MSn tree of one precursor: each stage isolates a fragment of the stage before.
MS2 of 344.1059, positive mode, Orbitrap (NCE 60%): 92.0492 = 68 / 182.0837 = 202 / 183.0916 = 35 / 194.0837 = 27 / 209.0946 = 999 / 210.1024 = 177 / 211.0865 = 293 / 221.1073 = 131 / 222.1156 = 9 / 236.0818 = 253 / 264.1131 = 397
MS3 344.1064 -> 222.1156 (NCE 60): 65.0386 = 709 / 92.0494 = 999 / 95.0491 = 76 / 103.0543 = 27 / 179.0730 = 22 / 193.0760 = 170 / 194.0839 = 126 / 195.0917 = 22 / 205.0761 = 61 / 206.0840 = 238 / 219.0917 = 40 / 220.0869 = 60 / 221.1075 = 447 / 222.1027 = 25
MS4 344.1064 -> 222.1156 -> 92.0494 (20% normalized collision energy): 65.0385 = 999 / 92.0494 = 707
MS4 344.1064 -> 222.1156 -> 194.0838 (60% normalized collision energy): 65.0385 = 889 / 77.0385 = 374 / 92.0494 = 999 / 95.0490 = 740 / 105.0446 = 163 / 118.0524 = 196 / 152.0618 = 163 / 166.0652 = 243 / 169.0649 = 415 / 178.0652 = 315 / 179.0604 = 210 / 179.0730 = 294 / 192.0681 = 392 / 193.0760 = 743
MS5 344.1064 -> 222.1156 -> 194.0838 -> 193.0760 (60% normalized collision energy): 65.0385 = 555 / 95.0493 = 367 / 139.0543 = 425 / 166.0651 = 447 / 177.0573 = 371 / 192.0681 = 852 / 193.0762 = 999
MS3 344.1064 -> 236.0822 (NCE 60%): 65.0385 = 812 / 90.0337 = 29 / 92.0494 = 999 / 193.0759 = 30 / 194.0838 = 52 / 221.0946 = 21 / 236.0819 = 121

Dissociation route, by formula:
C17H18N3O3S+ -(C3H8O2S)-> C14H10N3O+
Adduct: [M+H]+
Formula: C17H17N3O3S
Smiles: CS(=O)(=O)CCC(=O)Nc1ccc(-n2cnc3ccccc32)cc1
